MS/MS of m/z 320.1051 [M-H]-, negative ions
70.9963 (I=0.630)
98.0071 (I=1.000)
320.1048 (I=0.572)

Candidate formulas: C13H18F3N3OS (+0.3 ppm), C16H20NO4P (-1.9 ppm), C13H13F2N7O (-8.1 ppm), C8H16ClF4N7 (+9.9 ppm); 51 CHNOPSFCl formulas within 10 ppm
Formula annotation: C13H18F3N3OS
What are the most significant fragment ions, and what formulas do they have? 98.0071 C4H4NS-
State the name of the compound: 4-methyl-N-{[1-(2,2,2-trifluoroethyl)piperidin-4-yl]methyl}-1,3-thiazole-5-carboxamide
Can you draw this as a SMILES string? Cc1ncsc1C(=O)NCC1CCN(CC(F)(F)F)CC1
MS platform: Bruker timsTOF Pro 2
CE: 20/40/60 eV combined
Collision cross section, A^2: 174.8
